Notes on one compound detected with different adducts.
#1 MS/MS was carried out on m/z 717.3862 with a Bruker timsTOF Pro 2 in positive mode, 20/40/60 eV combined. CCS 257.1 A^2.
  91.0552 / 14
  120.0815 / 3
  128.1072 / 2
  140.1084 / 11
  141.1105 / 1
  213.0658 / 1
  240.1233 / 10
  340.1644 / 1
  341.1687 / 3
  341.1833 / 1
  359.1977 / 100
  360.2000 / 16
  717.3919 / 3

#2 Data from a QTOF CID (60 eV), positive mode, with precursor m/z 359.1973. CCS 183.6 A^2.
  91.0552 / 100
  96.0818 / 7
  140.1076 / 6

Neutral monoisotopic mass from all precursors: 358.1895 from 717.3862 as [2M+H]+; 358.1900 from 359.1973 as [M+H]+.
Question: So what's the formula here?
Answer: C20H26N2O4
Question: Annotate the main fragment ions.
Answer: from the [M+H]+ precursor, 140.1076 C8H14NO+, 96.0818 C6H10N+, 91.0552 C7H7+
Question: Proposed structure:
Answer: O=C(O)CCC1CCCN(C(=O)C2CC(=O)N(Cc3ccccc3)C2)C1
